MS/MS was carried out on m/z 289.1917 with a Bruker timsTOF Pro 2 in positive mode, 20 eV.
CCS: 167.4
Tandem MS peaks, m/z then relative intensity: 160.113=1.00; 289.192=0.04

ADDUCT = [M+H]+
FORMULA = C17H24N2O2
GROUPS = carboxylic acid, tertiary amine, aniline nitrogen, benzene ring, piperidine
SMILES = CN(CC1(C(=O)O)CC1)C1CCCN(c2ccccc2)C1
